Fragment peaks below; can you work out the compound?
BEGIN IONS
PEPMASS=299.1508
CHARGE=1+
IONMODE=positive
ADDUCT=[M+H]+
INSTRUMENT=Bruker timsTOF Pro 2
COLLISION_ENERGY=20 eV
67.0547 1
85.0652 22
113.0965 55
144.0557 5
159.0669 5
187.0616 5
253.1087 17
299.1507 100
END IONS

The [M+H]+ assignment implies a neutral mass of 299.1508 - 1.0073 = 298.1435 Da.
28 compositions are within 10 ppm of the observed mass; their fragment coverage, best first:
C16H18N4O2 +1.8 ppm, 100%
C14H23N2O3P -3.7 ppm, 100%
C15H23ClN2O2 -4.3 ppm, 100%
C9H18N10S -0.5 ppm, 96%
Rather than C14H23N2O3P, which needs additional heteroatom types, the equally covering C16H18N4O2 is selected (+1.8 ppm, RDBE 10).
Product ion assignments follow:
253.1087 C14H13N4O+, loss of ethanol (C2H6O)
187.0616 C9H7N4O+, loss of C7H12O
159.0669 C8H7N4+, loss of C8H12O2
113.0965 C7H13O+, loss of C9H6N4O
85.0652 C5H9O+, loss of C11H10N4O
Annotated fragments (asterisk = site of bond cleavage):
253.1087 *C1(c2nc(-c3nccc4[nH]ccc34)no2)CCCC1
187.0616 *c1nc(-c2nccc3[nH]ccc23)no1
113.0965 *C1(OCC)CCCC1
85.0652 *OC1(*)CCCC1
With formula C16H18N4O2, the structure that explains the spectrum is C1CCCC1(OCC)c1nc(-c2nccc3[nH]ccc23)no1.
